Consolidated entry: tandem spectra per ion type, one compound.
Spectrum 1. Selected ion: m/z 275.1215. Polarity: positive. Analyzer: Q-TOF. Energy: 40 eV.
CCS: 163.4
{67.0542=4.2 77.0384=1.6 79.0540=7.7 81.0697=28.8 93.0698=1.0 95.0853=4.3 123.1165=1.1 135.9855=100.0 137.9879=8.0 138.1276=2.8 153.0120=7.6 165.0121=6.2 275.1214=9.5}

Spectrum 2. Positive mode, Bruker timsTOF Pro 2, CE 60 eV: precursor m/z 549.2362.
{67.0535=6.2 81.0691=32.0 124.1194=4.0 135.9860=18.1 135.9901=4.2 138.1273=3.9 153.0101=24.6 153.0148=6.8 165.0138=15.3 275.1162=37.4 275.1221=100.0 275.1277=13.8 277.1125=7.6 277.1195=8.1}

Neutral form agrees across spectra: 274.1142 from 275.1215 as [M+H]+, 274.1145 from 549.2362 as [2M+H]+.
formula	C15H18N2OS
fragments	from the [2M+H]+ precursor, 275.1221 C15H19N2OS+, 153.0101 C6H5N2OS+, 135.9860 C6H2NOS+, 81.0691 C6H9+, 67.0535 C5H7+
name	2-{2-azaspiro[4.5]decane-2-carbonyl}thiophene-3-carbonitrile
smiles	c1csc(C(=O)N2CCC3(CCCCC3)C2)c1C#N
